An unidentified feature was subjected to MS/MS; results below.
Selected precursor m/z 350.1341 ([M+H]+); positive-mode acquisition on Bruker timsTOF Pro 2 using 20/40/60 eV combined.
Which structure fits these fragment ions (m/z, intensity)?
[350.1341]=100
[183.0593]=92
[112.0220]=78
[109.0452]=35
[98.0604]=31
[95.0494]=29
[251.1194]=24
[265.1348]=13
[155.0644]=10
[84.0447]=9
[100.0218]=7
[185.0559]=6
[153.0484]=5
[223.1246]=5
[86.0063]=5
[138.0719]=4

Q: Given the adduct [M+H]+, what is the neutral mass? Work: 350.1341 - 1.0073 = 349.1268 Da.
76 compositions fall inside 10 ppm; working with C17H20FN3O2S (+2.3 ppm; RDBE 9).
Consistent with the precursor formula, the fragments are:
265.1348 C14H18FN2O2+, loss of C3H3NS
251.1194 C13H16FN2O2+, loss of C4H5NS
112.0220 C5H6NS+, loss of C12H15FN2O2
109.0452 C7H6F+, loss of C10H15N3O2S; fluorobenzyl
98.0604 C5H8NO+, loss of C12H13FN2OS
Q: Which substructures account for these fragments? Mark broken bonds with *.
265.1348 *C1CN(CC(=O)N(C)Cc2cccc(F)c2)CCO1
112.0220 *CC(*)c1nccs1
109.0452 *Cc1cccc(F)c1
98.0604 *CN1CCOC(*)C1
The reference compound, CN(Cc1cccc(F)c1)C(=O)CN1CCOC(c2nccs2)C1, has the formula C17H20FN3O2S.
